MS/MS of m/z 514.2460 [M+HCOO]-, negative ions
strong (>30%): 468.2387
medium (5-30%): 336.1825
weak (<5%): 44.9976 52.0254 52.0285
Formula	C28H31N5O2
Fragments	468.2387 C28H30N5O2-, 336.1825 C19H22N5O-
Smiles	CC1(C)C(=O)N(C2CCc3c(O)cccc32)c2nc(Nc3cccc(CN4CCCC4)c3)ncc21
Instrument	Orbitrap ID-X
Collision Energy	NCE 15%
